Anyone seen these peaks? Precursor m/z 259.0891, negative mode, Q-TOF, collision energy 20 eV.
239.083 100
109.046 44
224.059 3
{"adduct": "[M-H]-", "neutral_mass": "260.0961", "candidate_formulas": "C6H15ClF2N6O (-0.1 ppm), C14H13FN2O2 (+1.0 ppm), C16H17ClO (-1.6 ppm), C11H17ClF4 (+3.4 ppm), C7H18F2N4S2 (+8.8 ppm); 23 CHNOPSFCl formulas within 10 ppm", "formula": "C14H13FN2O2", "precursor_ion": "C14H12FN2O2-", "neutral_losses": "FH (hydrogen fluoride) to 239.083", "smiles": "Cn1cc(NC(=O)Cc2ccccc2F)ccc1=O"}
